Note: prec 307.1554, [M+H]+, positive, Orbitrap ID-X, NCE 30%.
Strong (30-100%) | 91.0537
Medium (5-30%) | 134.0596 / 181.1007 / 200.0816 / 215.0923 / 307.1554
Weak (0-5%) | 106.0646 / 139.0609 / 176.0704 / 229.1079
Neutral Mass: 306.1481
Precursor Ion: C18H19N4O+
Fragments: 215.0923 C11H11N4O+, 200.0816 C11H10N3O+, 181.1007 C14H13+, 139.0609 C5H7N4O+, 91.0537 C7H7+
Neutral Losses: C7H8 (toluene) to 215.0923
Diagnostic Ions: 91.0537 = benzyl/tropylium
Formula: C18H18N4O
Rdbe: 12
Groups: aniline nitrogen, benzene ring, pyrimidine
Smiles: Nc1cc(=O)nc(N(Cc2ccccc2)Cc2ccccc2)[nH]1
